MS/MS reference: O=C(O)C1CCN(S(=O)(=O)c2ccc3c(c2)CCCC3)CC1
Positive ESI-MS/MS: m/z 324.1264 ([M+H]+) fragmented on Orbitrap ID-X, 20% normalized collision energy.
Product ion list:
strong (>30%): 278.1209 306.1158 324.1261
medium (5-30%): 224.0736 112.0750 195.0470
weak (<5%): 237.0542
